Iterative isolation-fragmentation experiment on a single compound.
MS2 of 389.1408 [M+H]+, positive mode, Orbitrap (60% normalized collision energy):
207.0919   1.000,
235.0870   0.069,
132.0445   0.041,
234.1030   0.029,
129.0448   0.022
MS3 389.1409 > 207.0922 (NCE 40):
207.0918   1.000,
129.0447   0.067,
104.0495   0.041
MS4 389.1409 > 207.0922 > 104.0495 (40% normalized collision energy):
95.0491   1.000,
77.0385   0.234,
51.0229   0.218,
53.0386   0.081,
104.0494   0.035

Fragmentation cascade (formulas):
C22H18FN4O2+ -(C8H7FN2O2)-> C14H11N2+ -(C7H5N)-> C7H6N+
Write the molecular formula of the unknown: C22H17FN4O2. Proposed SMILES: O=C(Nc1ccccc1F)NC1N=C(c2ccccc2)c2ccccc2NC1=O.
